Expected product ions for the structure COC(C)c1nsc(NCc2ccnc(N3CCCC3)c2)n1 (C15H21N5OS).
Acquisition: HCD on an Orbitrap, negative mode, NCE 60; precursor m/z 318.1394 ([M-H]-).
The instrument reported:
Large: m/z 201.115
Medium: m/z 40.006 67.030 131.049 172.088
Small: m/z 41.014 57.975 190.099
